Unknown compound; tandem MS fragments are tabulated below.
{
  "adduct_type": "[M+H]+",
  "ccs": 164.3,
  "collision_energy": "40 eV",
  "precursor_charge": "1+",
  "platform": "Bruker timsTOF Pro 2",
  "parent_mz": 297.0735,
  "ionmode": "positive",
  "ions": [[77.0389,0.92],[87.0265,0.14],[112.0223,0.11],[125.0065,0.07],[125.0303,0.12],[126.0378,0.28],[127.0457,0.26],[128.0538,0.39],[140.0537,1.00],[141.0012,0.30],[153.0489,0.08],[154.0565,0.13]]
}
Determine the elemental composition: C13H16N2O2S2. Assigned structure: CCc1cnc(CCNS(=O)(=O)c2ccccc2)s1.
